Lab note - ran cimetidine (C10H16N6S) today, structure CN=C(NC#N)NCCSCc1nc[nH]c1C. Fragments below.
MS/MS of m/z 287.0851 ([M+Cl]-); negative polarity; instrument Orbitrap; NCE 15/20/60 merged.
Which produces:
>30%: m/z 157.0547 [C5H9N4S-], 97.0514 [C3H5N4-]
5-30%: m/z 251.1077 [C10H15N6S-], 41.0140 [CHN2-], 55.0296 [C2H3N2-]
